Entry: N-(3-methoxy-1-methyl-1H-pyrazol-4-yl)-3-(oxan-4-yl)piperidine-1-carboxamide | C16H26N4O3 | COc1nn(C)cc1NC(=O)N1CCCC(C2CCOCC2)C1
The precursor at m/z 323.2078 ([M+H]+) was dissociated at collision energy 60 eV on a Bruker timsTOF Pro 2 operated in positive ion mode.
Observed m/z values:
170.155 = 39 (C10H20NO+), 139.038 = 40, 126.067 = 36 (C5H8N3O+), 124.113 = 23 (C8H14N+), 122.097 = 15 (C8H12N+), 112.076 = 13 (C6H10NO+), 110.097 = 15 (C7H12N+), 109.102 = 16 (C8H13+), 107.086 = 28 (C8H11+), 105.071 = 37 (C8H9+), 96.082 = 22 (C6H10N+), 95.086 = 34 (C7H11+), 93.071 = 47 (C7H9+), 91.055 = 90 (C7H7+), 84.082 = 40 (C5H10N+), 83.050 = 25 (C5H7O+), 82.066 = 15 (C5H8N+), 81.071 = 100 (C6H9+), 79.055 = 81 (C6H7+), 77.040 = 77 (C6H5+)
